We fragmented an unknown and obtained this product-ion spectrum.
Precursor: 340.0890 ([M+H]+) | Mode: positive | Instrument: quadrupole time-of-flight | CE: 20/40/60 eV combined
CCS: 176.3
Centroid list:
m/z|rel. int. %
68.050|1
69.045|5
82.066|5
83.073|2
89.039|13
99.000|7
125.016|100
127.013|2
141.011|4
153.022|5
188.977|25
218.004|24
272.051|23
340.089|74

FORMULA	C15H18ClN3O2S
GROUPS	sulfonamide, benzene ring, piperidine, imidazole, aryl chloride
SMILES	Cc1cccc(Cl)c1S(=O)(=O)N1CCC(n2ccnc2)CC1
